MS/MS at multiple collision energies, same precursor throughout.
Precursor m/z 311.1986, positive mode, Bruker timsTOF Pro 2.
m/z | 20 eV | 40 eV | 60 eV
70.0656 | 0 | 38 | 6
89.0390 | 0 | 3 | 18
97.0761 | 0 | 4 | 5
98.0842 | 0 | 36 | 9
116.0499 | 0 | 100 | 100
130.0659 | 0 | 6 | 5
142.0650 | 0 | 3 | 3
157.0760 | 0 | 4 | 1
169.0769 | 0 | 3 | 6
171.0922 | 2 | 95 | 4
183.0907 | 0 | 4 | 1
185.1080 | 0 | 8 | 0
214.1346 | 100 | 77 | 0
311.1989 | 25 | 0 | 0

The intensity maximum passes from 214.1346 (C13H16N3+) at low energy to 116.0499 (C8H6N+) at high energy.
{"adduct": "[M+H]+", "fragments": "214.1346 C13H16N3+; 171.0922 C11H11N2+; 116.0499 C8H6N+; 98.0842 C5H10N2+; 89.0390 C7H5+; 70.0656 C4H8N+", "formula": "C17H22N6", "smiles": "Cc1nnc(CN2CCN(Cc3ccc(C#N)cc3)CC2)n1C"}
